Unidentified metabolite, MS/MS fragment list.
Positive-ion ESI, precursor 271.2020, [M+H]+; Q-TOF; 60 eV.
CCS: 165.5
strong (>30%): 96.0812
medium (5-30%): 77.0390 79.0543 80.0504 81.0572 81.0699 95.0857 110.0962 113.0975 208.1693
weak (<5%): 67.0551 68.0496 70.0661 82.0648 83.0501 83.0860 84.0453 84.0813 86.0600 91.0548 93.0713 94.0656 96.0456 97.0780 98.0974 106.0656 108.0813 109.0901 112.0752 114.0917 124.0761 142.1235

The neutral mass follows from [M+H]+ as 271.2020 - 1.0073 = 270.1947 Da.
Accurate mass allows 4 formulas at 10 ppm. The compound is C14H26N2O3 (+1.4 ppm, 3 rings plus double bonds).
What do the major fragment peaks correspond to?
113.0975 C7H13O+, loss of C7H14N2O2
110.0962 C7H12N+, loss of C7H15NO3
96.0812 C6H10N+, loss of C8H17NO3
95.0857 C7H11+, loss of C7H16N2O3
81.0572 C5H7N+, loss of C9H20NO3
80.0504 C5H6N+, loss of C9H21NO3
79.0543 C6H7+, loss of C8H20N2O3
For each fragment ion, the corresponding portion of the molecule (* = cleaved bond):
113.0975 *CCC1CCOCC1
Candidate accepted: C1N(CCC2CCOCC2)CCCC1(O)CC(N)=O, C14H26N2O3.
Spatial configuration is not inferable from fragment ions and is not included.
